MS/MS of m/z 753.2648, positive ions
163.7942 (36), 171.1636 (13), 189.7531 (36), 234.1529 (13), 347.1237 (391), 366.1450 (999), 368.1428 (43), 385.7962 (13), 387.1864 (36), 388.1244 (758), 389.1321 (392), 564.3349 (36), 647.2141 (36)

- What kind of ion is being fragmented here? [2M+Na]+
- Write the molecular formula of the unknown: C20H19N3O4
- Instrument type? Bruker timsTOF Pro 2
- Energy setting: 20 eV
- Collision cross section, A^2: 247.0
